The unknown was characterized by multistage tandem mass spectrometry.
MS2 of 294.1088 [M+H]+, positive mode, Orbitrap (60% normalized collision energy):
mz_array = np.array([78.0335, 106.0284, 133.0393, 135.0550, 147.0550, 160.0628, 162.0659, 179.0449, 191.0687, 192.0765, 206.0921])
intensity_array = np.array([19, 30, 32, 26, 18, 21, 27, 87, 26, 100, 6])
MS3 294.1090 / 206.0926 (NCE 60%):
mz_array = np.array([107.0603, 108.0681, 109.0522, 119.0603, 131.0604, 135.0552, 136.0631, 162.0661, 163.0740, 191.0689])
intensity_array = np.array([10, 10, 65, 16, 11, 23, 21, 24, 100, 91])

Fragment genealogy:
C13H16N3O5+, minus C3H4O3 gives C10H12N3O2+
Proposed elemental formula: C13H15N3O5
Report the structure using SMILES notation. Cc1cc(C(=O)NCC(C)(O)C(=O)O)c2c(C)noc2n1
